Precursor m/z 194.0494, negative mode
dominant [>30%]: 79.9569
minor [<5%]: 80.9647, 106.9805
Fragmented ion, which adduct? [M-H]-. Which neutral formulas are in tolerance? C6H13NO4S (+0.8 ppm), C9H10ClN3 (+1.8 ppm), C5H11FN3O2P (-3.2 ppm), C6H11ClFN3O (-4.1 ppm). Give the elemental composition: C6H13NO4S. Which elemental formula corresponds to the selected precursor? C6H12NO4S-. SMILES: O=S(=O)(O)CCN1CCOCC1. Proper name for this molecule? MES. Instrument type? Orbitrap ID-X. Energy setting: NCE 60.
